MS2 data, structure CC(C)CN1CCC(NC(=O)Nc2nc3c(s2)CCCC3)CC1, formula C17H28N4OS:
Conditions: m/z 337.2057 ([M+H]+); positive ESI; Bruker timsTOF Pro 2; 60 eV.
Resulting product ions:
+++ (over 30%)	84.0814 / 155.0643 / 181.0439
++ (5 to 30%)	79.0550 / 113.0425 / 127.0330 / 127.0878 / 138.9968 / 140.1440 / 147.0936 / 153.0121 / 183.1502
+ (up to 5%)	77.0394 / 82.0652 / 85.0110 / 98.0970 / 110.0963 / 126.0379 / 138.1283 / 154.0323
